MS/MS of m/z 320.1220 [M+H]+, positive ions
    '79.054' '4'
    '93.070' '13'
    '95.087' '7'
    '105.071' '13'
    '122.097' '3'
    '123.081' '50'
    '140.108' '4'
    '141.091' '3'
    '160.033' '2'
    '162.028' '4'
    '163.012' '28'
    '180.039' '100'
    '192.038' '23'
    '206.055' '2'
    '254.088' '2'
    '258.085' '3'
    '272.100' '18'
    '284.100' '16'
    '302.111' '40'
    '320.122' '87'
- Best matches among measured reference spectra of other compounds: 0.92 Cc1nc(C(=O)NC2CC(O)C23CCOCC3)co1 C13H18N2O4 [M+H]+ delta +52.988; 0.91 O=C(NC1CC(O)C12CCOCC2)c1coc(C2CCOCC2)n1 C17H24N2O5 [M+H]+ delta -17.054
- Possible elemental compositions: C9H22ClN3O7 (+0.3 ppm), C13H16F3N3O3 (+1.1 ppm), C13H19ClF5N (+6.6 ppm), C8H19F2N5O4S (+6.7 ppm); 48 CHNOPSFCl formulas within 10 ppm
- What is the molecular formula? C13H16F3N3O3
- Can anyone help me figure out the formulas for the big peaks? 302.111 C13H15F3N3O2+, 272.100 C12H13F3N3O+, 192.038 C6H5F3N3O+, 180.039 C5H5F3N3O+, 163.012 C5H2F3N2O+
- What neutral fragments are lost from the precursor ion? H2O (water) to 302.111
- 2D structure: C(F)(F)(F)c1[nH]cnc1C(=O)NC1CC(O)C12CCOCC2
- Instrument: Bruker timsTOF Pro 2
- Energy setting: 20 eV
- Collision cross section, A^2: 164.3
